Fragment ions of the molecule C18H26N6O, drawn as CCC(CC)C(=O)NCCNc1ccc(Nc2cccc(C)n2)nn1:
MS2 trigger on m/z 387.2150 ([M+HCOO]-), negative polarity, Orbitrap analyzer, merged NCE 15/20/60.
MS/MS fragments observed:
{"mz_array": [387.2151, 341.2093, 243.1351, 226.1086, 200.0931, 171.0793, 114.0917, 107.0607, 61.9877, 44.9976], "intensity_array": [4, 68, 3, 2, 14, 3, 5, 3, 4, 100], "label": ["", "C18H25N6O-", "C12H15N6-", "C12H12N5-", "C10H10N5-", "", "C6H12NO-", "C6H7N2-", "", ""]}
